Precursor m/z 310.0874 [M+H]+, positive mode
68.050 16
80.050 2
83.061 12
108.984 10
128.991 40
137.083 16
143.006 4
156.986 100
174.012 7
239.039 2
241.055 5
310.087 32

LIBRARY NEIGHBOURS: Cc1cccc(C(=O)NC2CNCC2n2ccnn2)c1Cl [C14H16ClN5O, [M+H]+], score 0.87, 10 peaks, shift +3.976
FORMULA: C13H13ClFN5O
FRAGMENTS: 156.986 C7H3ClFO+; 137.083 C6H9N4+; 128.991 C6H3ClF+
SMILES: O=C(NC1CNCC1n1ccnn1)c1ccc(F)cc1Cl
INSTRUMENT: Bruker timsTOF Pro 2
COLLISION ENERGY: 20/40/60 eV combined
CCS: 167.0
